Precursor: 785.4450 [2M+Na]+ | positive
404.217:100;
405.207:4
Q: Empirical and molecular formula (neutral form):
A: C20H27N7O
Q: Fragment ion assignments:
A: 404.217 C20H27N7NaO+
Q: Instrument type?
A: Bruker timsTOF Pro 2
Q: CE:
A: 40 eV
Q: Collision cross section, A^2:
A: 280.6
